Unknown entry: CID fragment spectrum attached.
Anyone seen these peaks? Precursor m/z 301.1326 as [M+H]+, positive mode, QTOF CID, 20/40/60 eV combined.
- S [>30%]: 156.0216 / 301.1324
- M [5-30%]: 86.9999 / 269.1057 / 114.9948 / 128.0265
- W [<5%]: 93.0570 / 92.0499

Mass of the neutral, [M+H]+ basis: 301.1326 - 1.0073 = 300.1253 Da
35 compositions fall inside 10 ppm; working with C14H21ClN2O3 (+4.2 ppm; RDBE 5).
Reading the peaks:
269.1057 C13H18ClN2O2+, loss of methanol (CH4O)
156.0216 C7H7ClNO+, loss of C7H15NO2
128.0265 C6H7ClN+, loss of C8H15NO3
Interpreted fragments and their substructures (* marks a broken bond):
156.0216 *Cc1cnc(OC)c(Cl)c1
128.0265 *Cc1cnc(*)c(Cl)c1
So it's COc1ncc(CN2CCCC(CO)(OC)C2)cc1Cl, which fits C14H21ClN2O3.
